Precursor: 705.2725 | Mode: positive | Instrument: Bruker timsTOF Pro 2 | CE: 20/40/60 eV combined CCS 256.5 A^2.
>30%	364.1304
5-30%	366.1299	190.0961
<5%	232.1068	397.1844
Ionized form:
[2M+Na]+
Formula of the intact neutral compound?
C15H23N3O4S
Q: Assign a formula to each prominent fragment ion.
364.1304 C15H23N3NaO4S+; 190.0961 C8H13N3NaO+
Which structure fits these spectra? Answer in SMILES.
Cc1nc(C2CCCN(C(=O)CS(=O)(=O)C3CCCC3)C2)no1
